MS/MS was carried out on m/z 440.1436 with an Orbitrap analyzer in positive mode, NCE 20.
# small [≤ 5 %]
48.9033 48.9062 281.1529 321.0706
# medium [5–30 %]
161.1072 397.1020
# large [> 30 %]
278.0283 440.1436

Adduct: [M+H]+
Formula: C23H22FN3O3S
Groups: amide, aniline nitrogen, sulfonamide, benzene ring, piperazine, aryl fluoride
Smiles: c1ccccc1N1CCN(C(=O)c2cccc(NS(=O)(=O)c3cccc(F)c3)c2)CC1
